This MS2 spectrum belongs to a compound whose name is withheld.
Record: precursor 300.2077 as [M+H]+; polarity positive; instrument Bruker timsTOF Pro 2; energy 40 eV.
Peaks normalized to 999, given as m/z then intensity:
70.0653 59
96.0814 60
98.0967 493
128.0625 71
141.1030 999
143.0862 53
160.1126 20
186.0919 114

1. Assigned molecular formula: C18H25N3O
2. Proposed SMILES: CN1CCCC1CNC(=O)N1CCC=C(c2ccccc2)C1
3. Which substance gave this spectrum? N-[(1-methylpyrrolidin-2-yl)methyl]-5-phenyl-1,2,3,6-tetrahydropyridine-1-carboxamide
